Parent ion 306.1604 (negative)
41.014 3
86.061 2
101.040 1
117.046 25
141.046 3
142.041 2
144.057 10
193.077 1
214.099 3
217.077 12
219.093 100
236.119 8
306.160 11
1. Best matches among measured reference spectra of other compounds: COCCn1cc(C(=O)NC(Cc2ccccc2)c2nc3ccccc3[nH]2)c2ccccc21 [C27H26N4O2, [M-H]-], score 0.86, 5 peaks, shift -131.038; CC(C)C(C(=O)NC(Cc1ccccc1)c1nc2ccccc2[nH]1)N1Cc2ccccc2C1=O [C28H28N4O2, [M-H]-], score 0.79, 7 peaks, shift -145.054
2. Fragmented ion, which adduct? [M-H]-
3. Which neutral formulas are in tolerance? C14H21F4N3 (+1.7 ppm), C11H22F5N3O (-2.0 ppm), C12H18FN9 (+2.5 ppm), C19H21N3O (-2.6 ppm); 8 CHNOPSFCl formulas within 5 ppm
4. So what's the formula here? C19H21N3O
5. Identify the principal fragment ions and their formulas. 219.093 C15H11N2-, 217.077 C15H9N2-, 117.046 C7H5N2-
6. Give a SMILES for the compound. CC(C)C(=O)NC(Cc1ccccc1)c1nc2ccccc2[nH]1
7. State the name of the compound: N-[1-(1H-benzimidazol-2-yl)-2-phenylethyl]-2-methylpropanamide
8. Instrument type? Orbitrap ID-X, MSn scans merged into one pseudo-MS2
9. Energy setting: merged NCE 20/40/45/60
